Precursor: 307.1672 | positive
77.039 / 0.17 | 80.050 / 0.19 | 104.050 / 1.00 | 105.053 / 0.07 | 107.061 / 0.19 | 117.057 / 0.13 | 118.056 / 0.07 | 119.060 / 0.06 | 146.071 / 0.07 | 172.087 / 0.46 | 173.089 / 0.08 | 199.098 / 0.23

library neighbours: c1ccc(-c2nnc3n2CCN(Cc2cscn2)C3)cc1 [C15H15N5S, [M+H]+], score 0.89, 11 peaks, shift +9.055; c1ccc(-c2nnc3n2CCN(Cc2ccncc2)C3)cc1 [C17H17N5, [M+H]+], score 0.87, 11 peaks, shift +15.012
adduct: [M+H]+
candidate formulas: C17H18N6 (+2.1 ppm), C9H19F5N6 (+2.6 ppm), C13H24ClFN4O (-7.7 ppm); 26 CHNOPSFCl formulas within 10 ppm
formula: C17H18N6
smiles: Cc1cnc(CN2CCn3c(nnc3-c3ccccc3)C2)cn1
instrument: Bruker timsTOF Pro 2
collision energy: 60 eV
ccs: 176.3
